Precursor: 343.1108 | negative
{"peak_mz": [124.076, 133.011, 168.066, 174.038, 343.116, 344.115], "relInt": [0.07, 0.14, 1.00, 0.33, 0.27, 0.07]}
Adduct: [M-H]-
Neutral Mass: 344.1195
Formula: C18H20N2O3S
Precursor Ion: C18H19N2O3S-
Rdbe: 10
Groups: carboxylic acid, amide, benzene ring, thiazole
Smiles: Cc1nc(-c2ccccc2)c(C(=O)NC2CCC(C(=O)O)CC2)s1
Instrument: Bruker timsTOF Pro 2
Collision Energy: 20 eV
Ccs: 186.4
